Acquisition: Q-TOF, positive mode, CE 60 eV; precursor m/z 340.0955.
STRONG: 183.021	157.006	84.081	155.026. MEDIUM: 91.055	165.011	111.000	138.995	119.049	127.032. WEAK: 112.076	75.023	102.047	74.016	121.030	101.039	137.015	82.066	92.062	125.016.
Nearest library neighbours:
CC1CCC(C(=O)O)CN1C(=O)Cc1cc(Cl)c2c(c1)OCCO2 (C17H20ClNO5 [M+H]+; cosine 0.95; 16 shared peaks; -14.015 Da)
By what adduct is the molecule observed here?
[M+H]+
So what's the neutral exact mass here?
339.0874
What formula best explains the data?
C16H18ClNO5
What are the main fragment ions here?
183.021 C9H8ClO2+, 157.006 C7H6ClO2+, 84.081 C5H10N+
Substructure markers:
91.055 = benzyl/tropylium
Can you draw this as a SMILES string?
C1COc2cc(CC(=O)N3CCC(C)(C(=O)O)C3)cc(Cl)c2O1
